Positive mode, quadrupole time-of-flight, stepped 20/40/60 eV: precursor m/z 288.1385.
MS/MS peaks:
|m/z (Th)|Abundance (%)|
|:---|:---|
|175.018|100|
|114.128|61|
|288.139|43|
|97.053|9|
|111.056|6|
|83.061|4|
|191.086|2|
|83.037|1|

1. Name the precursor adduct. [M+H]+
2. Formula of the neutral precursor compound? C12H21N3O3S
3. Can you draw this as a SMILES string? CCC1CCN(S(=O)(=O)NCc2ocnc2C)CC1
